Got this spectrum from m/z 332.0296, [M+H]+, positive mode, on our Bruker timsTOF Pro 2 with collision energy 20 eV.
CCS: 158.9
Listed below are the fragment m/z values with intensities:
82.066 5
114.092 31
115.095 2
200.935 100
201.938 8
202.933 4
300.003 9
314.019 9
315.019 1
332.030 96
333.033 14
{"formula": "C13H15BrFNO3", "name": "[(2S,4R)-1-(2-bromo-4-fluorobenzoyl)-4-methoxypyrrolidin-2-yl]methanol", "smiles": "COC1CC(CO)N(C(=O)c2ccc(F)cc2Br)C1"}
